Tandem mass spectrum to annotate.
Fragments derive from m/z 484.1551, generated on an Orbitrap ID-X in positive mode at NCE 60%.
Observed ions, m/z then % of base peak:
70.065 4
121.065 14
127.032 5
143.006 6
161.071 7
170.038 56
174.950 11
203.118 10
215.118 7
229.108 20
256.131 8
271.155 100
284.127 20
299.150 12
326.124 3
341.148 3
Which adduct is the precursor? [M+H]+
Neutral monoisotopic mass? 483.1473
Annotate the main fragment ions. 326.124 C16H16N5O3+, 143.006 C7H5ClF+, 121.065 C8H9O+, 70.065 C4H8N+
Interpret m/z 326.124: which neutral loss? C8H8ClF
Anyone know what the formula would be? C24H23ClFN5O3
Present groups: methoxy, aniline nitrogen, benzene ring, imidazole, pyrimidine, aryl fluoride, aryl chloride
Resolved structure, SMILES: c12c(=O)n(Cc3c(F)cccc3Cl)c(=O)n(C)c1nc1n2CC(C)CN1c1cccc(OC)c1
